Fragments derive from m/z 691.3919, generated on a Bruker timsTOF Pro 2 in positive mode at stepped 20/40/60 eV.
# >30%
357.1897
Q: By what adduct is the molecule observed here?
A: [2M+Na]+
Q: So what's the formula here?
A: C17H26N4O3
Q: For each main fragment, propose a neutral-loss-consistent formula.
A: 357.1897 C17H26N4NaO3+
